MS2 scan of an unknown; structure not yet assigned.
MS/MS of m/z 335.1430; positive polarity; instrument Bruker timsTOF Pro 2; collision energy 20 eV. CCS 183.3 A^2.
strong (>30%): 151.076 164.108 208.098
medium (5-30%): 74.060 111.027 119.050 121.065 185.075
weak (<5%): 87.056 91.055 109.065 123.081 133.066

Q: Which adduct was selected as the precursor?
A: [M+H]+
Q: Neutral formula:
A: C17H22N2O3S
Q: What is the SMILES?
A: COc1ccc(C(CO)N(C)C(=O)NCc2ccc(C)s2)cc1
